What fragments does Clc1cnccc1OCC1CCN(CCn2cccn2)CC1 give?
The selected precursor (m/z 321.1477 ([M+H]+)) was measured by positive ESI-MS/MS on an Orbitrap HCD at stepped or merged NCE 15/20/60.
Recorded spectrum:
mass/charge | INTENSITY | label
---: | ---: | ---:
192.149 | 999 | C11H18N3+
124.112 | 466 | C8H14N+
95.060 | 159 | C5H7N2+
110.096 | 78 | C7H12N+
96.081 | 60 | C6H10N+
321.147 | 38 | C16H22ClN4O+
253.110 | 26 | C13H18ClN2O+
56.049 | 23 | C3H6N+
